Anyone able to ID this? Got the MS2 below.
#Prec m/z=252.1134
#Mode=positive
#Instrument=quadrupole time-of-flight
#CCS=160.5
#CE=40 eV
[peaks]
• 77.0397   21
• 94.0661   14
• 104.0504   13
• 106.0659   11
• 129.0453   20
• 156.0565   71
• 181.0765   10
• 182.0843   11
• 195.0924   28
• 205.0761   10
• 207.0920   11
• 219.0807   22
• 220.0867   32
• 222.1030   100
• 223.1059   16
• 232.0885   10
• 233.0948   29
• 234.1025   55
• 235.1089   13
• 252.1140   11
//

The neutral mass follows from [M+H]+ as 252.1134 - 1.0073 = 251.1061 Da.
Candidate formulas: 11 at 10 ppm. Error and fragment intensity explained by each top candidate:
C15H13N3O +1.0 ppm, 95%
C12H14FN3O2 -3.5 ppm, 74%
C7H17N5O3S +3.6 ppm, 88%
C13H18NO2P -5.5 ppm, 84%
Best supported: C15H13N3O, mass error +1.0 ppm, RDBE 11.
Top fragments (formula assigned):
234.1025 C15H12N3+, loss of water (H2O)
233.0948 C15H11N3+, loss of H3O
222.1030 C14H12N3+, loss of formaldehyde (CH2O)
220.0867 C14H10N3+, loss of CH4O
219.0807 C14H9N3+, loss of CH5O
129.0453 C8H5N2+, loss of C7H9NO
77.0397 C6H5+, loss of C9H9N3O; phenyl
Observed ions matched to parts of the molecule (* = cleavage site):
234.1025 *Cc1cccc(Nc2ncnc3ccccc23)c1
233.0948 *Cc1cccc(Nc2ncnc3ccccc23)c1
222.1030 *c1cccc(Nc2ncnc3ccccc23)c1
220.0867 *c1cccc(Nc2ncnc3ccccc23)c1
Formula C15H13N3O - structure OCc1cccc(Nc2ncnc3ccccc23)c1.
